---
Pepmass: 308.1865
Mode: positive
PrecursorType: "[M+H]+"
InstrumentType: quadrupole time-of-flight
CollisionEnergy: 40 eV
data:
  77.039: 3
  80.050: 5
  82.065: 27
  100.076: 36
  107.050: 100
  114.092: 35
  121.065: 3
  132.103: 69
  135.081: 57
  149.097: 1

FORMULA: C17H25NO4
GROUPS: amide, alcohol, methoxy, benzene ring, pyrrolidine
SMILES: CCOc1ccc(CCC(=O)N2CC(OC)CC2CO)cc1
